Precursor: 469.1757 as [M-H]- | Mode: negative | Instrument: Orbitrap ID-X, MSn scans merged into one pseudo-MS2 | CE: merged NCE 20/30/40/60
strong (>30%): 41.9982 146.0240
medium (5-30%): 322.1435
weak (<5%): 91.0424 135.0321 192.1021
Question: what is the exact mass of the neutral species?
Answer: 470.1842
Question: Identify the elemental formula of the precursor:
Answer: C28H25N2O5-
Question: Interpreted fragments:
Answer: 322.1435 C20H20NO3-, 146.0240 C8H4NO2-, 41.9982 CNO-
Question: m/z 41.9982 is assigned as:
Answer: CNO-
Question: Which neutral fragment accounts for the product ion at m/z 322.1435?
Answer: C8H5NO2
Question: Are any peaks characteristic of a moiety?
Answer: 41.9982 = cyanate
Question: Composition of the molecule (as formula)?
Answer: C28H26N2O5
Question: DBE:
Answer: 17
Question: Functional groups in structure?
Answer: ester; amide; imide; benzene ring
Question: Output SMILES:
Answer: CCCCOC(=O)c1ccc(NC(=O)C(Cc2ccccc2)N2C(=O)c3ccccc3C2=O)cc1
